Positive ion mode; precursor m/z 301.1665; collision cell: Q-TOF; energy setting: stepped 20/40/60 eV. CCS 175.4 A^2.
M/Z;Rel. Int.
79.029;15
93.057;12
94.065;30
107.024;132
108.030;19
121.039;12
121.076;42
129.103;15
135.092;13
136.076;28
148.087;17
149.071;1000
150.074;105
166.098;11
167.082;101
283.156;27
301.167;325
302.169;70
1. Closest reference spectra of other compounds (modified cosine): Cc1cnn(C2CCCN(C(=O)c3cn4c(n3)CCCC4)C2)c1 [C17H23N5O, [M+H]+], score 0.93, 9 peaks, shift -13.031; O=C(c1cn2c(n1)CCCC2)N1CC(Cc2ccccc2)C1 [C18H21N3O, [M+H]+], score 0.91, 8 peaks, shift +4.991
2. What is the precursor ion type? [M+H]+
3. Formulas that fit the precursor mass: C8H22ClFN8O (+1.0 ppm), C10H26Cl2N6 (-1.3 ppm), C16H20N4O2 (+2.0 ppm); 25 CHNOPSFCl formulas within 10 ppm
4. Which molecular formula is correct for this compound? C16H20N4O2
5. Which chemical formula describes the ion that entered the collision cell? C16H21N4O2+
6. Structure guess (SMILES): O=C(NC(CO)Cc1cccnc1)c1cn2c(n1)CCCC2
